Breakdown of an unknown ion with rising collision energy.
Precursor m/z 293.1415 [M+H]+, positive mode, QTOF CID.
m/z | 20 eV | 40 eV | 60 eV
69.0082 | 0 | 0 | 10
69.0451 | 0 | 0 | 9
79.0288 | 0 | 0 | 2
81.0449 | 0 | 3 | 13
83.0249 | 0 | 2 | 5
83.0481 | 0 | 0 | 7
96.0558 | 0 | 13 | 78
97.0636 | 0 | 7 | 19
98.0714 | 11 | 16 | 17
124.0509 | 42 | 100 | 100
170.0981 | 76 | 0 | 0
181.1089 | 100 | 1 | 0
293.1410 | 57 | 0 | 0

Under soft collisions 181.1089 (C8H13N4O+) leads; under hard collisions 124.0509 (C5H6N3O+) leads.
Q: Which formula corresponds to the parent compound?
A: C14H17FN4O2
Q: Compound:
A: 1-[2-(2-fluorophenoxy)propyl]-3-(1-methyl-1H-pyrazol-3-yl)urea
Q: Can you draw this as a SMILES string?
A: CC(CNC(=O)Nc1ccn(C)n1)Oc1ccccc1F
